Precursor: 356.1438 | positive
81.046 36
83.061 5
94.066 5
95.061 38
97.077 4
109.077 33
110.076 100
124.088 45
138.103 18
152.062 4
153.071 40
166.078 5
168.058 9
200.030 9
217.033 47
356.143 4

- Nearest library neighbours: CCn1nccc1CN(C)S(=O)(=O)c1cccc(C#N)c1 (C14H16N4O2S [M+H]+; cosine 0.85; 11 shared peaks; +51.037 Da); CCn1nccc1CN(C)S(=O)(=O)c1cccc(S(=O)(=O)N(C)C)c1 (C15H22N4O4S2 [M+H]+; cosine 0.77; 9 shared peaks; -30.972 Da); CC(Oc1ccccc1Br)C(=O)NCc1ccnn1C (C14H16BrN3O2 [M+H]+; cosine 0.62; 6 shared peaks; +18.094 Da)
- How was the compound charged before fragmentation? [M+H]+
- Formula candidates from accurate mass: C16H20ClF2N5 (-2.8 ppm), C19H21N3O2S (+3.0 ppm), C11H17F4N7O2 (-4.1 ppm), C20H22NO3P (+7.9 ppm); 72 CHNOPSFCl formulas within 10 ppm
- Formula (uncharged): C19H21N3O2S
- What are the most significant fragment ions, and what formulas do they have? 217.033 C12H9O2S+, 153.071 C12H9+, 124.088 C6H10N3+, 95.061 C5H7N2+, 81.046 C4H5N2+
- Structure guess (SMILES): N(C)(Cc1ccnn1CC)S(=O)(=O)c1ccccc1-c1ccccc1
- Which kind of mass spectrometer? Bruker timsTOF Pro 2
- Which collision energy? 40 eV
- CCS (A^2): 178.7
